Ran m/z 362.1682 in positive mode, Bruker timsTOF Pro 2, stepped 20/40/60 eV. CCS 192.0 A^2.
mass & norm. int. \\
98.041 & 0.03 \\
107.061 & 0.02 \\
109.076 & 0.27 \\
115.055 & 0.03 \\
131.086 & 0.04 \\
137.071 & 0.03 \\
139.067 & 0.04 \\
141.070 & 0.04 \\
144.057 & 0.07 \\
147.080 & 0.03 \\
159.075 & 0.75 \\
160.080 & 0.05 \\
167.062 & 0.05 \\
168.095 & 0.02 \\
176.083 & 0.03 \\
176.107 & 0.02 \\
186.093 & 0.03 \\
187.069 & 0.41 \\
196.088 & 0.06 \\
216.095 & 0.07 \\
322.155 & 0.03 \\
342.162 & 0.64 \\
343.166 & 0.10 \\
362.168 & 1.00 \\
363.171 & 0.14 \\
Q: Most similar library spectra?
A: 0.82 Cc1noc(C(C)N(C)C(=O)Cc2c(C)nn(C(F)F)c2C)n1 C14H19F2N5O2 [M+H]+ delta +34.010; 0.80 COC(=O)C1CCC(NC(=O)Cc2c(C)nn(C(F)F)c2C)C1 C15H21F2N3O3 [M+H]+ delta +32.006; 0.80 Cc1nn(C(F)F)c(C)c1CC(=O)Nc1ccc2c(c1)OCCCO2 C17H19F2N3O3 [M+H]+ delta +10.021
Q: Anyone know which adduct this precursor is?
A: [M+H]+
Q: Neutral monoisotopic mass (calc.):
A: 361.1602
Q: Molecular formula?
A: C19H21F2N3O2
Q: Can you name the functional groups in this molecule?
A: amide, phenol, benzene ring, pyrazole
Q: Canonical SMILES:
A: Cc1nn(C(F)F)c(C)c1CC(=O)N1CC=C(c2ccc(O)cc2)CC1
